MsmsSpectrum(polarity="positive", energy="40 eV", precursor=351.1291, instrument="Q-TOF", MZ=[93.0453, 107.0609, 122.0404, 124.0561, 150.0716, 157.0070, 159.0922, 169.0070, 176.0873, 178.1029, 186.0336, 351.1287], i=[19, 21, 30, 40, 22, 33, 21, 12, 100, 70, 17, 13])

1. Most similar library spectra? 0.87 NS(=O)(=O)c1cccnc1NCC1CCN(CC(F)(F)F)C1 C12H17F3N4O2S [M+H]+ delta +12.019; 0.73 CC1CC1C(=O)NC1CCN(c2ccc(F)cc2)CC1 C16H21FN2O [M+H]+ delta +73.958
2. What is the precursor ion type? [M+H]+
3. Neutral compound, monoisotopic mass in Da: 350.1213
4. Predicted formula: C16H19FN4O2S
5. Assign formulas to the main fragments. 178.1029 C11H13FN+, 176.0873 C11H11FN+, 157.0070 C5H5N2O2S+, 124.0561 C7H7FN+, 122.0404 C7H5FN+
6. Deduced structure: NS(=O)(=O)c1cccnc1NCC1CCN(c2ccccc2F)C1
7. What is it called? 2-({[1-(2-fluorophenyl)pyrrolidin-3-yl]methyl}amino)pyridine-3-sulfonamide
